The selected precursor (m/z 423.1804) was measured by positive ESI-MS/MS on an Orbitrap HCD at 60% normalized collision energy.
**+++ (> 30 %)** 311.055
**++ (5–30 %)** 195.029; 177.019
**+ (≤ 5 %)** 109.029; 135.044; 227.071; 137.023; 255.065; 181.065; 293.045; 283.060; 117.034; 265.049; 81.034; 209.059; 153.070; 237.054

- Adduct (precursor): [M+H]+
- Neutral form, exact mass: 422.1729
- Possible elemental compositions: C25H26O6 (+0.4 ppm), C16H28F2N6OS2 (-0.7 ppm), C21H23ClN8 (-0.7 ppm), C17H30F4O5S (-4.5 ppm); 88 CHNOPSFCl formulas within 5 ppm
- State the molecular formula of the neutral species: C25H26O6
- Composition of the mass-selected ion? C25H27O6+
- Identify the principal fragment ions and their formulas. 311.055 C17H11O6+, 255.065 C15H11O4+, 227.071 C14H11O3+, 109.029 C6H5O2+
- Identify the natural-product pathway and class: Shikimates and Phenylpropanoids; Isoflavonoids; Isoflavones
- Elucidated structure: CC(C)=CCc1c(O)c(CC=C(C)C)c2occ(-c3ccc(O)c(O)c3)c(=O)c2c1O
- Common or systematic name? 6,8-Diprenylorobol
- Genus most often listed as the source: Millettia
